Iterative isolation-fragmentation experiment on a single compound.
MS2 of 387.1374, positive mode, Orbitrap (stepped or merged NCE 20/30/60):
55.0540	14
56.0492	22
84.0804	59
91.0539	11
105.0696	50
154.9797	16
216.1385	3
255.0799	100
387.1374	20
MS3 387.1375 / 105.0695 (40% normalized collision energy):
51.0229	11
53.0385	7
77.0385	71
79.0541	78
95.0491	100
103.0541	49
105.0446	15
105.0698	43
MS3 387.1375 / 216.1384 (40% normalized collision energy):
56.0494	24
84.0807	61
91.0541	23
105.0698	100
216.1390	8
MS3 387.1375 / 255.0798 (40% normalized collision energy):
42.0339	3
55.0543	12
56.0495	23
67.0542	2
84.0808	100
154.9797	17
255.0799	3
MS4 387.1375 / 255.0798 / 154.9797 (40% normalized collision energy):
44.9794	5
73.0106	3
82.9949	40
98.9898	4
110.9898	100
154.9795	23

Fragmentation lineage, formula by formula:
C20H23N2O4S+, minus C12H14N2O4S gives C8H9+
C20H23N2O4S+, minus C6H5NO3S gives C14H18NO+
C20H23N2O4S+, minus C9H8O gives C11H15N2O3S+, minus C5H12N2 gives C6H3O3S+
What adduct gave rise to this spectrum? [M+H]+. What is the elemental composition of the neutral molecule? C20H22N2O4S. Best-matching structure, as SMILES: O=C(O)c1ccc(C(=O)NC2CCN(C(=O)CCc3ccccc3)CC2)s1.
